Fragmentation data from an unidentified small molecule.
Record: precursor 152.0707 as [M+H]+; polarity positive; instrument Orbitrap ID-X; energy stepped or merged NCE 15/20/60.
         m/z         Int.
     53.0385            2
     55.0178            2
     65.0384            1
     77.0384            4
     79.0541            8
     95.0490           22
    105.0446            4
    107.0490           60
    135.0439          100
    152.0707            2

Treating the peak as [M+H]+ leaves a neutral of 152.0707 - 1.0073 = 151.0634 Da.
Within 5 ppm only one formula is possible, C8H9NO2, with an error of +0.6 ppm and RDBE 5.
Interpreting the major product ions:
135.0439 C8H7O2+, loss of ammonia (H3N)
107.0490 C7H7O+, loss of CH3NO
95.0490 C6H7O+, loss of C2H3NO
79.0541 C6H7+, loss of C2H3NO2
77.0384 C6H5+, loss of C2H5NO2; phenyl
Any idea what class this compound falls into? Benzenoids > Benzene and substituted derivatives > Benzoic acids and derivatives
Output: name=4-(Aminomethyl)benzoic acid; formula=C8H9NO2; smiles=O=C(O)c1ccc(CN)cc1
